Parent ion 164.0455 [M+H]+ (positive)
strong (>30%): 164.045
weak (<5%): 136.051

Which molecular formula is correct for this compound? C7H5N3O2
Which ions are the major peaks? 136.051 C6H6N3O+
Compute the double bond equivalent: 7
Please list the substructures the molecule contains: carboxylic acid, imidazole, pyrimidine
Structure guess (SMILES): O=C(O)c1cnc2nccn2c1
What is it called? IMIDAZO[1,2-A]PYRIMIDINE-6-CARBOXYLIC ACID
Instrument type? Orbitrap ID-X
Energy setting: NCE 20
